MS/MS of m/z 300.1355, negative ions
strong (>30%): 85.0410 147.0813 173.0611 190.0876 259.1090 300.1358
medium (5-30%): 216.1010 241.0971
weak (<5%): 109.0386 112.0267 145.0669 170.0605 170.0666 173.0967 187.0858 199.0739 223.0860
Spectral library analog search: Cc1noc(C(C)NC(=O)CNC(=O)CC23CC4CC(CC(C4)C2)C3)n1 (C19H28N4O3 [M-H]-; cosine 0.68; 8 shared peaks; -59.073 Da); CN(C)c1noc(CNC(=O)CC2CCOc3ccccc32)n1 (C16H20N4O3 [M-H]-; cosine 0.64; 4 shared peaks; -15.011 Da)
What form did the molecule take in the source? [M-H]-
Determine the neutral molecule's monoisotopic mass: 301.1426
Molecular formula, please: C16H19N3O3
Functional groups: amide; benzene ring
Compound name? 2-(3,4-dihydro-2H-1-benzopyran-4-yl)-N-[1-(3-methyl-1,2,4-oxadiazol-5-yl)ethyl]acetamide
Give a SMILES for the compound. Cc1noc(C(C)NC(=O)CC2CCOc3ccccc32)n1
Instrument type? Bruker timsTOF Pro 2
Which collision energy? 20 eV
Collision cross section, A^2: 176.5
